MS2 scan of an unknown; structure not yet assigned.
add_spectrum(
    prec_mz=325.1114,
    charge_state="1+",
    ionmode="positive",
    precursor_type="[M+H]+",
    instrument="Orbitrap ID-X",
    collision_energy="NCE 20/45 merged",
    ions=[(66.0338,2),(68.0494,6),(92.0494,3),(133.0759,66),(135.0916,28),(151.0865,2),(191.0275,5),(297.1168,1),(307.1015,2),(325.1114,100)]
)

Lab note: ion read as [M+H]+, so M = 325.1114 - 1.0073 = 324.1041 Da.
Of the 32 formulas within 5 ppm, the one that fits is C17H16N4OS (-1.1 ppm, RDBE 12).
Major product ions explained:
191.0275 C9H7N2OS+, loss of C8H10N2
135.0916 C8H11N2+, loss of C9H6N2OS
133.0759 C8H9N2+, loss of C9H8N2OS
Product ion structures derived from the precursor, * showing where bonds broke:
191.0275 *C(=O)Nc1nc2c(C)cccc2s1
135.0916 *c1cc(C)nc(C2CC2)n1
133.0759 *c1cc(C)nc(C2CC2)n1
Taken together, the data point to Cc1cc(C(=O)Nc2nc3c(C)cccc3s2)nc(C2CC2)n1 (C17H16N4OS).
